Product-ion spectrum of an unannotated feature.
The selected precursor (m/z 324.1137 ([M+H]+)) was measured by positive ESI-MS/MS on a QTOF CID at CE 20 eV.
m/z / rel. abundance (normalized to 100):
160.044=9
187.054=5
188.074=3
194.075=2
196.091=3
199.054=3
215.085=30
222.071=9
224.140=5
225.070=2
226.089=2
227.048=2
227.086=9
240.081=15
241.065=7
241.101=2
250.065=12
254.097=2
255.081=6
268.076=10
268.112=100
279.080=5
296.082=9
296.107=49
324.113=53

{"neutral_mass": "323.1052", "fragments": "296.082 C11H14N5O3S+; 241.065 C10H13N2O3S+; 215.085 C9H15N2O2S+; 199.054 C8H11N2O2S+; 187.054 C7H11N2O2S+", "formula": "C13H17N5O3S", "rdbe": "8", "smiles": "CCOC(=O)c1sc(NC(=O)c2n[nH]nc2C)nc1C(C)C", "name": "ethyl 2-(5-methyl-2H-1,2,3-triazole-4-amido)-4-(propan-2-yl)-1,3-thiazole-5-carboxylate"}
